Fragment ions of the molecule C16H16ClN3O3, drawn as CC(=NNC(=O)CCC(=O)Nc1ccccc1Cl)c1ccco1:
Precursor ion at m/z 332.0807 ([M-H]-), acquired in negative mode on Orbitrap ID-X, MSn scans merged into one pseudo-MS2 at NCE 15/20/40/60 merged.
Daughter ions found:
41.998:45 = CNO-
53.003:3 = C3HO-
67.019:4
90.035:18
95.061:16
97.017:65
98.025:41
111.997:10
122.025:4
123.056:26
126.011:100
139.992:9
149.061:3
176.048:4
177.056:4
187.051:5
205.062:85
208.017:83
332.079:8
